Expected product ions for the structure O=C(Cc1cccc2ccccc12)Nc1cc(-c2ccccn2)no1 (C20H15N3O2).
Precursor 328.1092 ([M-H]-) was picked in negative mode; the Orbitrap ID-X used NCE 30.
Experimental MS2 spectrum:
30-100%: [141.0702 [C11H9-]]
5-30%: [166.0653 [C12H8N-],224.0708,328.1078 [C20H14N3O2-]]
0-5%: [160.0508 [C8H6N3O-]]
